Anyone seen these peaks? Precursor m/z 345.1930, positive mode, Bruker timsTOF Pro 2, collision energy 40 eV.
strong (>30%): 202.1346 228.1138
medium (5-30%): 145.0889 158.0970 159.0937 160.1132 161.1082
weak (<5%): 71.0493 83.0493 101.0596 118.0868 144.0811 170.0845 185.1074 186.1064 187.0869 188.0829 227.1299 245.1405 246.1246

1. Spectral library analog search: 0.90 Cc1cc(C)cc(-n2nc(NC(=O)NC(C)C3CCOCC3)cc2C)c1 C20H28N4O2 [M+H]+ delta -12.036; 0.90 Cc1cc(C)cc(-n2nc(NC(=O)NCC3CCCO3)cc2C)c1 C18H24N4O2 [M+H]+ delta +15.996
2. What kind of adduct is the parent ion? [M+H]+
3. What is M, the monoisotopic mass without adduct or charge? 344.1848
4. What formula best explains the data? C18H24N4O3
5. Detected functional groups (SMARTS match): alcohol, urea, benzene ring, pyrazole
6. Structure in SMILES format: Cc1cc(C)cc(-n2nc(NC(=O)NC3(CO)CCOC3)cc2C)c1
